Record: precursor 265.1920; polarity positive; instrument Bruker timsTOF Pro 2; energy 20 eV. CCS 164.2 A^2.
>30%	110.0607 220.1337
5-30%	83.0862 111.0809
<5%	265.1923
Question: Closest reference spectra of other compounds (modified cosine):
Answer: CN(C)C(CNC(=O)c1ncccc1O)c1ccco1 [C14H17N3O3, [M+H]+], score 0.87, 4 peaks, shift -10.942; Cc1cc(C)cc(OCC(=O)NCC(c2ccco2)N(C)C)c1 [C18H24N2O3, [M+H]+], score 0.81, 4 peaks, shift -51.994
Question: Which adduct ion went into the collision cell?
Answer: [M+H]+
Question: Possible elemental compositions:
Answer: C12H25FN2O3 (-0.7 ppm), C15H24N2O2 (+3.6 ppm), C12H28N2O2S (-9.2 ppm), C8H21FN8O (+9.4 ppm); 8 CHNOPSFCl formulas within 10 ppm
Question: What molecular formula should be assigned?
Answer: C15H24N2O2
Question: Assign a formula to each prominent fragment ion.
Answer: 220.1337 C13H18NO2+, 111.0809 C7H11O+, 110.0607 C6H8NO+, 83.0862 C6H11+
Question: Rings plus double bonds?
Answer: 5
Question: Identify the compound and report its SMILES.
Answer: CN(C)C(CNC(=O)C1CCCCC1)c1ccco1
